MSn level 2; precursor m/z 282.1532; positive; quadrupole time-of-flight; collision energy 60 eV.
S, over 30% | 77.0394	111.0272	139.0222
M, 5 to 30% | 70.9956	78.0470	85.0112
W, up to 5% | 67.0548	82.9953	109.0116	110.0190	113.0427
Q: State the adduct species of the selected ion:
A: [M+H]+
Q: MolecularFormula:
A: C15H23NO2S
Q: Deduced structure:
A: Cc1cc(C(=O)NCCCC2CCCCO2)c(C)s1
